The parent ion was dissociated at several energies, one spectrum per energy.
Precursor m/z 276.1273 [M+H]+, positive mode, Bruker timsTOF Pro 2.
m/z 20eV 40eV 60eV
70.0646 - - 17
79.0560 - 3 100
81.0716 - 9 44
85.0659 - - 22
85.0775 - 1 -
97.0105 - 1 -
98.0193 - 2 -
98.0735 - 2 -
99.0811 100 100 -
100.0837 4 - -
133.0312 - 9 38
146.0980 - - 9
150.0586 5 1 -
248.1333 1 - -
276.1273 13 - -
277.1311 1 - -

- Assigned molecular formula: C12H21NO4S
- Proposed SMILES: CC1CC(C)C(C(=O)NC2(C)CCS(=O)(=O)C2)O1
